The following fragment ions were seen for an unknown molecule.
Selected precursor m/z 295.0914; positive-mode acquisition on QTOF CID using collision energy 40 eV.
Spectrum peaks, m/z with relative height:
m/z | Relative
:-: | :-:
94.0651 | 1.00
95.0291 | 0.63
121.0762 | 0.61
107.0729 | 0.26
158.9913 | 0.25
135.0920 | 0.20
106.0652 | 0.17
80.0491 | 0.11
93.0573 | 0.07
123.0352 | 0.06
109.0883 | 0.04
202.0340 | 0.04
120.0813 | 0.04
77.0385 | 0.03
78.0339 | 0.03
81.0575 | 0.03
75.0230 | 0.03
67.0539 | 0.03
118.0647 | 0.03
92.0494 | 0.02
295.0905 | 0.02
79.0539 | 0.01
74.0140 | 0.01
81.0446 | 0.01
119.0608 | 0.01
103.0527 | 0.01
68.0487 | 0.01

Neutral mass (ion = [M+H]+): 295.0914 - 1.0073 = 294.0841 Da.
At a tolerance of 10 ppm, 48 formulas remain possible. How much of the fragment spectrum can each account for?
C14H15FN2O2S +1.0 ppm, 100%
C7H15FN8S2 -1.3 ppm, 100%
C11H16F2N2O3S -2.9 ppm, 100%
C9H16ClFN6S +3.9 ppm, 100%
C11H14ClF3N4 -6.1 ppm, 100%
On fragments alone C14H15FN2O2S and C7H15FN8S2 are a draw. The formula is C14H15FN2O2S (+1.0 ppm, RDBE 8).
With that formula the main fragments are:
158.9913 C6H4FO2S+, loss of C8H12N2
135.0920 C8H11N2+, loss of C6H5FO2S
121.0762 C7H9N2+, loss of C7H7FO2S
107.0729 C7H9N+, loss of C7H7FNO2S
106.0652 C7H8N+, loss of C7H8FNO2S
95.0291 C6H4F+, loss of C8H12N2O2S
94.0651 C6H8N+, loss of C8H8FNO2S
93.0573 C6H7N+, loss of C8H9FNO2S
80.0491 C5H6N+, loss of C9H10FNO2S
Which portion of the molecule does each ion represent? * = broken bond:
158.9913 *S(=O)(=O)c1ccc(F)cc1
135.0920 *N1CCn2cccc2C1C
121.0762 *C1c2cccn2CCN1*
107.0729 *Cn1cccc1C(*)C
The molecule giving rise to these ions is CC1c2cccn2CCN1S(=O)(=O)c1ccc(F)cc1 (C14H15FN2O2S).
